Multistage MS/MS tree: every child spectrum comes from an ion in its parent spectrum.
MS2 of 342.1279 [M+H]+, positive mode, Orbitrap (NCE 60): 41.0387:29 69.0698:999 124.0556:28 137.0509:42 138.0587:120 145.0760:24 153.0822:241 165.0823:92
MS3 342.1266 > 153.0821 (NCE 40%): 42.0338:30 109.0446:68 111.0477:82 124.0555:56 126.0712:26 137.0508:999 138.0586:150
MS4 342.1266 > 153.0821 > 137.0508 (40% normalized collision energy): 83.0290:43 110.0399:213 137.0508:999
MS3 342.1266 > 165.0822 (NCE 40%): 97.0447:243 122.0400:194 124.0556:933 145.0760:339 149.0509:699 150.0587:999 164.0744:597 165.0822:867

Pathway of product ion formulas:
C15H21FN3O3S+ -(C7H11NO3S)-> C8H10FN2+ -(CH4)-> C7H6FN2+
C15H21FN3O3S+ -(C6H11NO3S)-> C9H10FN2+
- Best-fit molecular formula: C15H20FN3O3S
- 2D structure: CN1c2ccc(F)cc2N(CCNC(=O)C2CCCC2)S1(=O)=O
